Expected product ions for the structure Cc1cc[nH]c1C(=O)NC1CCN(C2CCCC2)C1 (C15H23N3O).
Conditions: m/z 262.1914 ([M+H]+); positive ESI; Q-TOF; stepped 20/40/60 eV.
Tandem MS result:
70.0653;31 C4H8N+,
80.0496;8 C5H6N+,
87.0917;6 C4H11N2+,
108.0447;44 C6H6NO+,
113.0715;4 C5H9N2O+,
138.1283;14 C9H16N+,
155.1550;87 C9H19N2+,
181.1343;19 C10H17N2O+,
262.1922;100 C15H24N3O+
Collision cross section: 163.2
